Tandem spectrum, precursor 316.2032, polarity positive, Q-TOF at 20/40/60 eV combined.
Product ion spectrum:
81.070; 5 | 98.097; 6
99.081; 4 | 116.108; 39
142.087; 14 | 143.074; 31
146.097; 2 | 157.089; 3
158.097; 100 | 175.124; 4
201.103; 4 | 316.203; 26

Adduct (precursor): [M+H]+. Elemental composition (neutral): C18H25N3O2. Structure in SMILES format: Cc1ccc2c(CCNC(=O)N3CCC(C)C3CO)c[nH]c2c1. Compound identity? 2-(hydroxymethyl)-3-methyl-N-[2-(6-methyl-1H-indol-3-yl)ethyl]pyrrolidine-1-carboxamide.
